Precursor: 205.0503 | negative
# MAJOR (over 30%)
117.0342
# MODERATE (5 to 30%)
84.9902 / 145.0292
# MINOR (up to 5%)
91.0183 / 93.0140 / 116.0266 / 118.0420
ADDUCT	[M-H]-
CANDIDATE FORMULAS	C9H12F2OS (-0.6 ppm), C11H10O4 (-1.6 ppm), C6H11ClN4O2 (+2.5 ppm), C6H10F4O3 (+4.7 ppm), C12H11FS (+5.0 ppm); 6 CHNOPSFCl formulas within 5 ppm
FORMULA	C11H10O4
SMILES	COc1cccc2c(C)c(C(=O)O)oc12
INSTRUMENT	Orbitrap ID-X
COLLISION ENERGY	NCE 60%
